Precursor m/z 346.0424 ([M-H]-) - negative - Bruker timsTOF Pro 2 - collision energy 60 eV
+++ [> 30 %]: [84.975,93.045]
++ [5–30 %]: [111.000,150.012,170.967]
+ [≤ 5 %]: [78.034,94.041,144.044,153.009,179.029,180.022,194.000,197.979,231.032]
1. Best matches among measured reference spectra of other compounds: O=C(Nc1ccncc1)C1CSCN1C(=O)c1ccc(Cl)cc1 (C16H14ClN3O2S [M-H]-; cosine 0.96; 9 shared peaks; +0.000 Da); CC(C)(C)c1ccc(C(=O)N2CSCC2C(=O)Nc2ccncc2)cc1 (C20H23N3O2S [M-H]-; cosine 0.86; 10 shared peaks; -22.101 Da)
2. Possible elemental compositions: C8H16Cl2FN7OS (-0.4 ppm), C16H14ClN3O2S (+0.4 ppm), C14H19ClNO3PS (-4.3 ppm), C12H20Cl2FNO3S (-8.1 ppm); 106 CHNOPSFCl formulas within 10 ppm
3. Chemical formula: C16H14ClN3O2S
4. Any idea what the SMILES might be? O=C(Nc1cccnc1)C1CSCN1C(=O)c1ccc(Cl)cc1
